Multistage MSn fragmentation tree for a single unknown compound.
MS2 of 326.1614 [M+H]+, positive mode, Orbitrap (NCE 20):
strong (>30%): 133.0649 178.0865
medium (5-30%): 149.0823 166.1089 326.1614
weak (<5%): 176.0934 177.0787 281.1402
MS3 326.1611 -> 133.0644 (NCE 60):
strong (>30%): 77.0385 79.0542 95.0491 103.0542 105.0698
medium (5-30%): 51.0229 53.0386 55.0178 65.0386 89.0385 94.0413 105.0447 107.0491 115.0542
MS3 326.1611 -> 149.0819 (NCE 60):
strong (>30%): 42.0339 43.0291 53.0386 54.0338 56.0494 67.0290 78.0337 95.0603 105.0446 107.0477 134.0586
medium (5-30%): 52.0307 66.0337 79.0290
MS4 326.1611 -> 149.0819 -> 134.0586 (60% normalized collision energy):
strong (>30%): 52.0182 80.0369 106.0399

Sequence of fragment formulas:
C17H20N5O2+ -(C8H11N5O)-> C9H9O+
C17H20N5O2+ -(C10H11NO2)-> C7H9N4+ -(CH3)-> C6H6N4+
{"formula": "C17H19N5O2", "smiles": "CCc1nn(C)c2n[nH]c(NC(=O)C3CCc4cccc(O)c43)c12"}
